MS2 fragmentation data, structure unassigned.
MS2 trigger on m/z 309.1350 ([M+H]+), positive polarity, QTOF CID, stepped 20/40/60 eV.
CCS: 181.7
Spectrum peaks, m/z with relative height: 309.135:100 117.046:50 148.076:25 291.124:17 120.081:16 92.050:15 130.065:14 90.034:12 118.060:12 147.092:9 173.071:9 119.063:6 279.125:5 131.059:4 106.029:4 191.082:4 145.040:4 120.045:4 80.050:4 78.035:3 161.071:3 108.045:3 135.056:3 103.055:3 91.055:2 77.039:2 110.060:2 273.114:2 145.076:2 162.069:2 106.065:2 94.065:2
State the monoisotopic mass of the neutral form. 308.1273. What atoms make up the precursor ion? C17H17N4O2+. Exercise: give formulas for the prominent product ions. 291.124 C17H15N4O+, 148.076 C9H10NO+, 117.046 C7H5N2+. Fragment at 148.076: C9H10NO+. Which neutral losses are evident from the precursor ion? H2O (water) to 291.124. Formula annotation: C17H16N4O2. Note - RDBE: 12. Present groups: amide; nitrile; pyridine. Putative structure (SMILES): c1(C#N)ccc(C(=O)NC2CCOC2c2cccnc2)nc1C. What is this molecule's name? 5-cyano-6-methyl-N-[(2R,3S)-2-(pyridin-3-yl)oxolan-3-yl]pyridine-2-carboxamide.
